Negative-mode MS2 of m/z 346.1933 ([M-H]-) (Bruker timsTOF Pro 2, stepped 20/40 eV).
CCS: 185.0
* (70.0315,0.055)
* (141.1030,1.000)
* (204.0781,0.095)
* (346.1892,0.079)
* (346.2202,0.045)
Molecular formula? C19H26FN3O2. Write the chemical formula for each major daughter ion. 141.1030 C7H13N2O-; 70.0315 C3H4NO-. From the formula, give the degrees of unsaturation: 8. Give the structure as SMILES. CC(=O)N1CCCN(C(=O)NC(c2ccc(F)cc2)C2CCC2)CC1. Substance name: 4-acetyl-N-[cyclobutyl(4-fluorophenyl)methyl]-1,4-diazepane-1-carboxamide.
